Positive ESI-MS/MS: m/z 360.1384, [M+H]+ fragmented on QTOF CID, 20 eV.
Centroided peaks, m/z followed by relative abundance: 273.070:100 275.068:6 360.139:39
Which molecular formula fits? C18H21N3O3S. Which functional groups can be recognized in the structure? amide, benzene ring, morpholine, thiazole. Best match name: 2-ethyl-N-[4-methyl-3-(morpholine-4-carbonyl)phenyl]-1,3-thiazole-5-carboxamide. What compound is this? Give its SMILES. CCc1ncc(C(=O)Nc2ccc(C)c(C(=O)N3CCOCC3)c2)s1.
